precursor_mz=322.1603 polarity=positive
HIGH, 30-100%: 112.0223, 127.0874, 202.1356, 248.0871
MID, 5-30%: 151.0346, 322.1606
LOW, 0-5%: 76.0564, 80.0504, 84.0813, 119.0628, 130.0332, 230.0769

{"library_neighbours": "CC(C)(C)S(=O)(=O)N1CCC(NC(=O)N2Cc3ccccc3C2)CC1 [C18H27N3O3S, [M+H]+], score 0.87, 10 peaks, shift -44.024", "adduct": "[M+H]+", "candidate_formulas": "C14H28NO3PS (+0.8 ppm), C13H24FN3O3S (+2.4 ppm), C9H23F3N5O2P (-3.5 ppm), C24H19N (+4.0 ppm), C16H23N3O2S (+6.0 ppm); 30 CHNOPSFCl formulas within 10 ppm", "formula": "C13H24FN3O3S", "smiles": "CC(C)(C)S(=O)(=O)N1CCC(NC(=O)N2CC(F)C2)CC1", "instrument": "Bruker timsTOF Pro 2", "collision_energy": "20 eV", "ccs": "167.2"}
